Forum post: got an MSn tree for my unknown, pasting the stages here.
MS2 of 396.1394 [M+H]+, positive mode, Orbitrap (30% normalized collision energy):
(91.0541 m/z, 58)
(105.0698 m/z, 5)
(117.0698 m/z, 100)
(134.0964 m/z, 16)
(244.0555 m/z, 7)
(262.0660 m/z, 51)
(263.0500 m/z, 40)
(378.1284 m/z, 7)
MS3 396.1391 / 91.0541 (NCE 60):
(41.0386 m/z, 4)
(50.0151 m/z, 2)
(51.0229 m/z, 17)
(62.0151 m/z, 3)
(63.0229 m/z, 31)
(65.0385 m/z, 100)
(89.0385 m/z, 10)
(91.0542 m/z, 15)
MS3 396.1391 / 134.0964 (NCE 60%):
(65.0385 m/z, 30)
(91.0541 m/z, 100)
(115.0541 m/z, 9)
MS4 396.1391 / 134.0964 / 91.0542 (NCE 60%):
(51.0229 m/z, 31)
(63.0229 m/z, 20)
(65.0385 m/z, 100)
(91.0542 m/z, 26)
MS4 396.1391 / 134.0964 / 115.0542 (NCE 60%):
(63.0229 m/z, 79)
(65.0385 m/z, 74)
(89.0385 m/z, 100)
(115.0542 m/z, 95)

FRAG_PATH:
C16H17F3N7O2+, minus C9H10F3N7O2 gives C7H7+
C16H17F3N7O2+, minus C7H5F3N6O2 gives C9H12N+, minus C2H5N gives C7H7+
C16H17F3N7O2+, minus C7H5F3N6O2 gives C9H12N+, minus H5N gives C9H7+
formula	C16H16F3N7O2
smiles	Cc1nc(C(=O)NC(CO)Cc2ccccc2)nn1-c1n[nH]c(C(F)(F)F)n1
